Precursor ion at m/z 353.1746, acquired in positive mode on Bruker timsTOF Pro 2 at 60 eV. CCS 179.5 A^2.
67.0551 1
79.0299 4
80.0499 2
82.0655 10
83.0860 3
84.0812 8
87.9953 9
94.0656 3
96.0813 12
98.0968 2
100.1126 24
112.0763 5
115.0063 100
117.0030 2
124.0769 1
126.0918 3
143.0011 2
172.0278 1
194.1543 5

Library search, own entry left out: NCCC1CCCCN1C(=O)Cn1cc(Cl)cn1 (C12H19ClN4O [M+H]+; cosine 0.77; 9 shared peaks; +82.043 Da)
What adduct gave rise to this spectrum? [M+H]+
Anyone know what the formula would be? C17H25ClN4O2
Annotated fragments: 194.1543 C12H20NO+, 115.0063 C4H4ClN2+, 112.0763 C6H10NO+, 100.1126 C6H14N+, 96.0813 C6H10N+, 84.0812 C5H10N+, 82.0655 C5H8N+, 79.0299 C4H3N2+
List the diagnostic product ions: 84.0812 = tetrahydropyridinium (piperidine type)
2D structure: CC1CCCN(C(=O)C2CCN(C(=O)Cn3cc(Cl)cn3)CC2)C1
